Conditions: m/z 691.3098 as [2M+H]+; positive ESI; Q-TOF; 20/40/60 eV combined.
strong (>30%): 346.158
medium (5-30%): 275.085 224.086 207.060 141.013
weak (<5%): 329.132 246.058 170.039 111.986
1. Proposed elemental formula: C18H23N3O2S
2. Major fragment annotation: 346.158 C18H24N3O2S+, 224.086 C10H14N3OS+, 207.060 C10H11N2OS+
3. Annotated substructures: amide, primary amine, benzene ring, piperidine, thiazole
4. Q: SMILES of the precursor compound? Cc1ccc(C)c(OC2CCN(C(=O)c3csc(CN)n3)CC2)c1
